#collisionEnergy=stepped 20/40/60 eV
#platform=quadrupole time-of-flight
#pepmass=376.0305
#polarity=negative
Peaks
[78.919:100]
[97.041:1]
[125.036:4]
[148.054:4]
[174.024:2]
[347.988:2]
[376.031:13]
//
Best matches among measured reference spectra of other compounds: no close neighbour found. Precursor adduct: [M-H]-. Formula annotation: C16H16BrN3O3. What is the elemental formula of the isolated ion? C16H15BrN3O3-. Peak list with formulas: 125.036 C5H5N2O2-, 78.919 Br-. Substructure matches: carboxylic acid, amide, benzene ring, pyrazole, aryl bromide. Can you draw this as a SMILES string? OC(=O)c1cc(C(=O)NC2(c3ccccc3Br)CCC2)n(C)n1.
